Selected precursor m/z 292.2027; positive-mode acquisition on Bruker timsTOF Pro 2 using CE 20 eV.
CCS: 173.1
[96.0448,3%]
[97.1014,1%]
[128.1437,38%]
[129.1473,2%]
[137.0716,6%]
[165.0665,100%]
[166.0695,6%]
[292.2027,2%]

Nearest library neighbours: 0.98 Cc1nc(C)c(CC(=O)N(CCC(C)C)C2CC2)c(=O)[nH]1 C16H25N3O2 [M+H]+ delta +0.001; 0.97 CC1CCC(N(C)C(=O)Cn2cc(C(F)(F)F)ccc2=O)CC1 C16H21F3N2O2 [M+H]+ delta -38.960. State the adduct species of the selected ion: [M+H]+. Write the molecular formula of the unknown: C16H25N3O2. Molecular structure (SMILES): C1CCCC(CN(C)C(=O)Cc2c(C)nc(C)[nH]c2=O)C1.
